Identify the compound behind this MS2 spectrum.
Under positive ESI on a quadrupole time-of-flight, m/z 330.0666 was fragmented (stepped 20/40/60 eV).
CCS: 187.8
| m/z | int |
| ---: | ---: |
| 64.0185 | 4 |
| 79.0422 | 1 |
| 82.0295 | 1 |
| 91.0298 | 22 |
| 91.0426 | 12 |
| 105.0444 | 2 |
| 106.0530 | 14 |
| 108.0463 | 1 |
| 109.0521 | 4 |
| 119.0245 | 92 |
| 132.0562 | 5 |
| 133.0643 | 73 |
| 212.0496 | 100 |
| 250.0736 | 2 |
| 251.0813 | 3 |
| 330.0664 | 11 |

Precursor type [M+H]+; M(neutral) = 330.0666 - 1.0073 = 329.0593 Da.
Taking C14H11N5O3S from the 82 candidates at 10 ppm (+3.2 ppm error, RDBE 12).
Fragment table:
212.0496 C8H10N3O2S+, loss of C6H2N2O
132.0562 C7H6N3+, loss of C7H6N2O3S
119.0245 C6H3N2O+, loss of C8H9N3O2S
91.0426 C6H5N+, loss of C8H7N4O3S
91.0298 C5H3N2+, loss of C9H9N3O3S
64.0185 C4H2N+, loss of C10H10N4O3S
Fragment-to-structure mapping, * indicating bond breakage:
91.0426 *Nc1ccc(*)cc1
91.0298 *c1cc(C#N)c[nH]1
64.0185 *c1c[nH]c(*)c1
These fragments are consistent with N-{4-[5-(4-cyano-1H-pyrrol-2-yl)-1,2,4-oxadiazol-3-yl]phenyl}methanesulfonamide, C14H11N5O3S (CS(=O)(=O)Nc1ccc(-c2noc(-c3cc(C#N)c[nH]3)n2)cc1).
